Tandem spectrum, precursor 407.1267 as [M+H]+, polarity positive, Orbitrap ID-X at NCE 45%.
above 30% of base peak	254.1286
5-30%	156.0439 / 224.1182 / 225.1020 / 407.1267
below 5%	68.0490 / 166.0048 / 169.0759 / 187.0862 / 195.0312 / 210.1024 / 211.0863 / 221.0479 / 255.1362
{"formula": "C22H19ClN4O2", "precursor_ion": "C22H20ClN4O2+", "smiles": "c1c(C(=O)N(C)C2CN(Cc3noc4ccc(Cl)cc34)C2)ccc2ncccc12"}
